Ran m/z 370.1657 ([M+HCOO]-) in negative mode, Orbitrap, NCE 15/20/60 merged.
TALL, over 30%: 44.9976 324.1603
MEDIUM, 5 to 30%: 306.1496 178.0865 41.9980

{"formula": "C20H23NO3", "smiles": "c1ccc2c(c1)CC(O)(CNC(=O)c1ccc(OC(C)C)cc1)C2"}
